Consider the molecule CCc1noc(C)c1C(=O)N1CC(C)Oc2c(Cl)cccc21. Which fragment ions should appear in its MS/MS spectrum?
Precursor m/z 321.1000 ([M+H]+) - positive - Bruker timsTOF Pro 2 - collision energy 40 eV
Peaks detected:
dominant, 30-100%:
96.0444 138.0551 154.0057 227.0946
intermediate, 5-30%:
68.0134 68.0497 110.0602 146.0604 161.0833 182.0376 184.0756 189.0785 196.0524 198.0909 226.0858 244.1217
